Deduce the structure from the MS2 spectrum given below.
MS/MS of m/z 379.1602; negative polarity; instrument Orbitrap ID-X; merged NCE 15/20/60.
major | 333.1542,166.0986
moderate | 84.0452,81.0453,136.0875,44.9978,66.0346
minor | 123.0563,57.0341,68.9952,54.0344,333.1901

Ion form [M+HCOO]-; neutral M computed as 379.1602 - 44.9982 = 334.1620.
18 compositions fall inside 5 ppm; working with C14H21F3N4O2 (+1.0 ppm; RDBE 5).
The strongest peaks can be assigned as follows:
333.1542 C14H20F3N4O2-, loss of formic acid from the adduct (CH2O2)
166.0986 C8H12N3O-, loss of C7H10F3NO3
136.0875 C7H10N3-, loss of C8H12F3NO4
123.0563 C6H7N2O-, loss of C9H15F3N2O3
84.0452 C4H6NO-, loss of C11H16F3N3O3
81.0453 C4H5N2-, loss of C11H17F3N2O4
66.0346 C4H4N-, loss of C11H18F3N3O4
The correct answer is 2-(1-methyl-1H-pyrazol-5-yl)-N-[(2S)-1,1,1-trifluoro-3-methylbutan-2-yl]morpholine-4-carboxamide, C14H21F3N4O2, SMILES CC(C)C(NC(=O)N1CCOC(c2ccnn2C)C1)C(F)(F)F.
The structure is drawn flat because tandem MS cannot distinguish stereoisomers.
